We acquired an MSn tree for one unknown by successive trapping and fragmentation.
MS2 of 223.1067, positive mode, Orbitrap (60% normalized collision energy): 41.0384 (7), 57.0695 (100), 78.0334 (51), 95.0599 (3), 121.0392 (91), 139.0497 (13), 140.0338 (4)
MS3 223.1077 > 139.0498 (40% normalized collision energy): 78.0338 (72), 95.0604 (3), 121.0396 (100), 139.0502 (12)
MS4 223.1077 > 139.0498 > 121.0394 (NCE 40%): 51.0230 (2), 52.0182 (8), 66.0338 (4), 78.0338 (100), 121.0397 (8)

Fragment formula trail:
C11H15N2O3+ -(C5H8O)-> C6H7N2O2+ -(H2O)-> C6H5N2O+
- Precursor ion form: [M+H]+
- What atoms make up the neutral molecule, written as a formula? C11H14N2O3
- Elucidated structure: CC(C)(C)C(=O)Nc1ccncc1C(=O)O
